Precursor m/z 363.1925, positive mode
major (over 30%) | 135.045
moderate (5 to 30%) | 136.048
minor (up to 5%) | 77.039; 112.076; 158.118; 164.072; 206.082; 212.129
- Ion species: [M+H]+
- State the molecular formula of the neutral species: C19H26N2O5
- Write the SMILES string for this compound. c1ccc(OC)c(C(=O)NCCC(=O)N2CCC(C(=O)OCC)CC2)c1
- Instrument: Bruker timsTOF Pro 2
- Collision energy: 40 eV
- Collision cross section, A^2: 192.4
